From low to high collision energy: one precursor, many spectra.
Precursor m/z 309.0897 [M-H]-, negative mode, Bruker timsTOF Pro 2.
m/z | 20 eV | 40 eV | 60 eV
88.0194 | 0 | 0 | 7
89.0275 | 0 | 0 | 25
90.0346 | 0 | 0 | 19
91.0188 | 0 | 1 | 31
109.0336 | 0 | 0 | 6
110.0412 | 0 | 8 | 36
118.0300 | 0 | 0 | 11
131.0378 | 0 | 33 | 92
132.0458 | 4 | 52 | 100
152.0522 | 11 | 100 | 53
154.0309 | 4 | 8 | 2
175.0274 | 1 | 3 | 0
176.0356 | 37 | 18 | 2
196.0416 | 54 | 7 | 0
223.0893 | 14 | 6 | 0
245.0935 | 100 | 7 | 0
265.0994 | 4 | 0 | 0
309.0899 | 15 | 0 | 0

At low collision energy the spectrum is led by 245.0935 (C13H13N2O3-); at high energy, 132.0458 (C8H6NO-) takes over.
Question: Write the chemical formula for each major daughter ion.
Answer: 245.0935 C13H13N2O3-; 223.0893 C11H12FN2O2-; 196.0416 C9H7FNO3-; 176.0356 C9H6NO3-; 152.0522 C8H7FNO-; 132.0458 C8H6NO-; 131.0378 C8H5NO-; 118.0300 C7H4NO-
Question: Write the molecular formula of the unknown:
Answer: C14H15FN2O5
Question: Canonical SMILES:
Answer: CC(=O)Nc1cc(C(=O)N2CCOCC2C(=O)O)ccc1F
